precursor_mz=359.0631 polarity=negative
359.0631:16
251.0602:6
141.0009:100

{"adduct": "[M-H]-", "candidate_formulas": "C13H14F2N4O4S (0.0 ppm), C13H20ClF2O5P (-0.3 ppm), C16H11ClF2N6 (+0.5 ppm); 70 CHNOPSFCl formulas within 5 ppm", "formula": "C13H14F2N4O4S", "groups": "carboxylic acid, sulfonamide, benzene ring", "smiles": "FC(F)Cn1ncnc1CN(C)S(=O)(=O)c1ccc(C(=O)O)cc1", "instrument": "Orbitrap ID-X", "collision_energy": "NCE 20"}
